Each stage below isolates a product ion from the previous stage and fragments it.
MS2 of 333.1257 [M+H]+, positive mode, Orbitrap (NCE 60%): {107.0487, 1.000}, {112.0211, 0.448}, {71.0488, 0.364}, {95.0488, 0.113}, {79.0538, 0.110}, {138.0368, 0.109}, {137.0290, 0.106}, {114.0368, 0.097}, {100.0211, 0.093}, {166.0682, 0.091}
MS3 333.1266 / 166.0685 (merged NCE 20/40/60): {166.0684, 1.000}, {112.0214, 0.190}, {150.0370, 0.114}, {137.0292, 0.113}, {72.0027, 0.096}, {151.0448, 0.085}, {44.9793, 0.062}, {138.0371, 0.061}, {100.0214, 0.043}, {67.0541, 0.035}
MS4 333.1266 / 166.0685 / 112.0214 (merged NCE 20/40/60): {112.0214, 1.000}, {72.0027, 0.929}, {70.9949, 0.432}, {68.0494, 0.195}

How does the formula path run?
C17H21N2O3S+, minus C8H9NO3 gives C9H12NS+, minus C4H6 gives C5H6NS+
Which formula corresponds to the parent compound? C17H20N2O3S. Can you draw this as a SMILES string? Cc1nc(C2CCCOC2)sc1C(=O)NCc1cccc(O)c1.
